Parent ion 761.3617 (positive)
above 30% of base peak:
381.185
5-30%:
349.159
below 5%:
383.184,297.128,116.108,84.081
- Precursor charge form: [2M+H]+
- Best-fit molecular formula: C19H28N2O4S
- Proposed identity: N-methyl-2-[4-(piperidine-1-sulfonyl)phenyl]-N-[(1s,3s)-3-methoxycyclobutyl]acetamide
- Any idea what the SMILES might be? COC1CC(N(C)C(=O)Cc2ccc(S(=O)(=O)N3CCCCC3)cc2)C1
- MS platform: Bruker timsTOF Pro 2
- CE: 40 eV
- CCS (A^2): 283.0
